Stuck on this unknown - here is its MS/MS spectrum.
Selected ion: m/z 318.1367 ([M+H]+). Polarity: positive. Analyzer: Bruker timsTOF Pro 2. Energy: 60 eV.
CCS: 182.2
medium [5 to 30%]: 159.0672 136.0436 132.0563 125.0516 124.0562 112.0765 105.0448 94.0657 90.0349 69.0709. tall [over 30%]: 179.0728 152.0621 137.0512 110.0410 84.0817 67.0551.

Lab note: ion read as [M+H]+, so M = 318.1367 - 1.0073 = 317.1294 Da.
Elemental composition C15H16FN5O2 (+2.0 ppm, RDBE 10), picked from 43 formulas within 10 ppm.
Observed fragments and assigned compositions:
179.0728 C8H8FN4+, loss of C7H9NO2
137.0512 C7H6FN2+, loss of C8H11N3O2
136.0436 C7H5FN2+, loss of C8H12N3O2
124.0562 C7H7FN+, loss of C8H10N4O2
112.0765 C6H10NO+, loss of C9H7FN4O
110.0410 C6H5FN+, loss of C9H12N4O2
84.0817 C5H10N+, loss of C10H7FN4O2
69.0709 C5H9+, loss of C10H8FN5O2
67.0551 C5H7+, loss of C10H10FN5O2
The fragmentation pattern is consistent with O=C1CCCCC(C(=O)Nc2ccc(-c3nc[nH]n3)cc2F)N1, formula C15H16FN5O2.
